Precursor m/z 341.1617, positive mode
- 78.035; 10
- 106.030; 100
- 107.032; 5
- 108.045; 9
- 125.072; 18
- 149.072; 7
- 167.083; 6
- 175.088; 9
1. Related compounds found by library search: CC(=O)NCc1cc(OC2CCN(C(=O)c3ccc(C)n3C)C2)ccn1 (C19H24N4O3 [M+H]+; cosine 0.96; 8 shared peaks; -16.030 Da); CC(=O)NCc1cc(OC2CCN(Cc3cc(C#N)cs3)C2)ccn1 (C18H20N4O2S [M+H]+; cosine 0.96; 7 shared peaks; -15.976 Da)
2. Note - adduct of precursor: [M+H]+
3. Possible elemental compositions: C18H20N4O3 (+2.6 ppm), C18H28O2S2 (+4.0 ppm), C13H18F2N8O (-8.1 ppm), C11H25N4O6P (+9.6 ppm); 48 CHNOPSFCl formulas within 10 ppm
4. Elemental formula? C18H20N4O3
5. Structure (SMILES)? CC(=O)NCc1cc(OC2CCN(Cc3ccc(C#N)o3)C2)ccn1
6. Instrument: Bruker timsTOF Pro 2
7. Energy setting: 40 eV
8. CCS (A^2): 175.0
